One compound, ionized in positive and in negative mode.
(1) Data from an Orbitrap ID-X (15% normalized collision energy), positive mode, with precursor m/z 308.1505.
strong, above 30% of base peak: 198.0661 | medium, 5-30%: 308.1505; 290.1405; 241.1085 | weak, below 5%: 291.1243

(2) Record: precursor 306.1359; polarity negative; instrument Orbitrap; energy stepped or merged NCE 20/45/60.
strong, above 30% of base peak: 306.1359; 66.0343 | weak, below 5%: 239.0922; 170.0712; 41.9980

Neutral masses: 307.1432 from 308.1505 as [M+H]+; 307.1432 from 306.1359 as [M-H]-.
Formula	C17H17N5O
Fragments	from the [M+H]+ precursor, 290.1405 C17H16N5+; 241.1085 C13H13N4O+; 198.0661 C11H8N3O+
Smiles	O=C(NCCn1cccc1)c1cccc(Nc2ncccn2)c1
